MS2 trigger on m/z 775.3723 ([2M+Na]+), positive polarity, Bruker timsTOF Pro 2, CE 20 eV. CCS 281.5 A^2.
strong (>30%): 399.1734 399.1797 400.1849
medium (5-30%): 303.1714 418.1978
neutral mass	376.1899
precursor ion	C44H48N8NaO4+
formula	C22H24N4O2
rdbe	13
smiles	Cc1ccc(C)c(-n2cnc3cc(C(=O)N4CCNC(=O)CC4C)ccc32)c1
